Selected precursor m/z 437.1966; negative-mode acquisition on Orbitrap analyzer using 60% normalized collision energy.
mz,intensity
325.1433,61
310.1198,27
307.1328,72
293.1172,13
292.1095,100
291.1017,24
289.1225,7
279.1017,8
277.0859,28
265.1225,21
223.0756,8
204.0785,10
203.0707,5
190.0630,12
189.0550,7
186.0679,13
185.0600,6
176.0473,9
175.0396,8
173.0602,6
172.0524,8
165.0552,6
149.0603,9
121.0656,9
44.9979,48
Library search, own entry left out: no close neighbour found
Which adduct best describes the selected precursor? [M+HCOO]-
Which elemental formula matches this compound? C22H29FO5
Peak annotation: 325.1433 C20H21O4-; 307.1328 C20H19O3-; 292.1095 C19H16O3-
Q: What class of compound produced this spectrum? Hydroxysteroids
Functional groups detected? ketone, alcohol, steroid-type tetracycle
Candidate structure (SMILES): CC1CC2C3CCC4=CC(=O)C=CC4(C)C3(F)C(O)CC2(C)C1(O)C(=O)CO
